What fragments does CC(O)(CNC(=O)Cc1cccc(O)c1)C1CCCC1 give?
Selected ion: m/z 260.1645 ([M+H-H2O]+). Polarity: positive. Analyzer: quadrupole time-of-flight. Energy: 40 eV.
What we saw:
{"Mz": [67.055, 77.040, 79.055, 81.071, 107.049, 109.101, 135.044], "i": [91, 95, 74, 63, 999, 165, 26]}
Collision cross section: 164.7
